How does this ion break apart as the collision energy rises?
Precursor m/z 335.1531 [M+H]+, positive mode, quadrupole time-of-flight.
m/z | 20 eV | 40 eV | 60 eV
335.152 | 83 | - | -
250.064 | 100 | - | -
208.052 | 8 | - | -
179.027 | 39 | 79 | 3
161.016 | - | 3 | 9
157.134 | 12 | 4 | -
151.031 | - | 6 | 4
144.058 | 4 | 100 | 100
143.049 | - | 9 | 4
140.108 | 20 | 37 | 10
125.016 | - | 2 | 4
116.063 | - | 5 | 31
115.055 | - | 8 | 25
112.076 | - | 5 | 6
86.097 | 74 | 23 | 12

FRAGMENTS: 250.064 C13H13ClNO2+; 179.027 C10H8ClO+; 157.134 C8H17N2O+; 140.108 C8H14NO+; 116.063 C9H8+; 115.055 C9H7+; 86.097 C5H12N+
FORMULA: C18H23ClN2O2
SMILES: O=C(NCCC(=O)N1CCCCC1)C1CC1c1cccc(Cl)c1
